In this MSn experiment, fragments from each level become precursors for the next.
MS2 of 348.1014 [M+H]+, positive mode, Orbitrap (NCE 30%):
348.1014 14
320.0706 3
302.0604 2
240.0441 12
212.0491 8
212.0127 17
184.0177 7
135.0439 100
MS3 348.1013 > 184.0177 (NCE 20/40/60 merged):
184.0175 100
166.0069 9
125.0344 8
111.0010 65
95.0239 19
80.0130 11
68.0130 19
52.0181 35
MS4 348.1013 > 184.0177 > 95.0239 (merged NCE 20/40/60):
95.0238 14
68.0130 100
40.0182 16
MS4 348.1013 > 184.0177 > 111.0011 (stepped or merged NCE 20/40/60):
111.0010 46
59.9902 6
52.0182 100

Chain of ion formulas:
C16H18N3O4S+ -(C10H12O2)-> C6H6N3O2S+ -(C2H3NO2)-> C4H3N2S+
Question: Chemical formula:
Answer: C16H17N3O4S
Question: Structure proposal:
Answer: CCOC(=O)c1cnc(SCC(=O)c2ccc(OC)cc2)nc1N
